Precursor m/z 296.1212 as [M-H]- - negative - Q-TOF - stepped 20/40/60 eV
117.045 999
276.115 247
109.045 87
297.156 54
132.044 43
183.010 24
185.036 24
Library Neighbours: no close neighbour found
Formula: C17H16FN3O
Neutral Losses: FH (hydrogen fluoride) to 276.115
Smiles: O=C(Cc1ccccc1F)NCCn1cnc2ccccc21
